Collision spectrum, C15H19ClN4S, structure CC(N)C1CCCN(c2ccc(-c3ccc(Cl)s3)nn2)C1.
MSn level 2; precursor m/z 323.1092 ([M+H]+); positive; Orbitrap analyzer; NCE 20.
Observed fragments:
strong, above 30% of base peak: 323.110 [C15H20ClN4S+], 306.083 [C15H17ClN3S+]
medium, 5-30%: 238.020 [C10H9ClN3S+]
weak, below 5%: 215.037, 197.026
